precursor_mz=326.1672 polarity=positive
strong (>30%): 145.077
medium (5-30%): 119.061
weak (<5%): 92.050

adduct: [M+H]+
neutral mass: 325.1590
candidate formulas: C16H21F2N3O2 (-0.8 ppm), C13H28ClN3O2S (+2.6 ppm), C19H20FN3O (+2.7 ppm), C11H21F6N3O (+3.2 ppm), C14H23N5O2S (+8.2 ppm); 30 CHNOPSFCl formulas within 10 ppm
formula: C19H20FN3O
precursor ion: C19H21FN3O+
fragments: 119.061 C7H7N2+
smiles: Cc1cccn2cc(CN3CC(O)CC3c3cccc(F)c3)nc12
instrument: Bruker timsTOF Pro 2
collision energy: 40 eV
ccs: 173.8
